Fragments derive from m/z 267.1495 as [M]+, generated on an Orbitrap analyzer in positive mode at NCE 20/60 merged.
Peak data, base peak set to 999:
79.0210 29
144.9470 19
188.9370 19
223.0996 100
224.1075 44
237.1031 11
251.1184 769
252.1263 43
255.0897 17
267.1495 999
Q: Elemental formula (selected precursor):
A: C17H19N2O+
Q: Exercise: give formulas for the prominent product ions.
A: 252.1263 C16H16N2O+, 251.1184 C16H15N2O+, 224.1075 C15H14NO+, 223.0996 C15H13NO+
Q: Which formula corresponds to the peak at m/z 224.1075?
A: C15H14NO+
Q: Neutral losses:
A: CH3 (a methyl radical) to 252.1263
Q: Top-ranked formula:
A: C17H19N2O+
Q: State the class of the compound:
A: Organoheterocyclic compounds > Benzopyrans > 1-benzopyrans
Q: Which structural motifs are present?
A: aniline nitrogen; benzene ring
Q: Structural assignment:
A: CN(C)c1ccc2cc3ccc(=[N+](C)C)cc-3oc2c1
Q: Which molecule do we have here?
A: 3,6-bis(dimethylamino)xanthylium
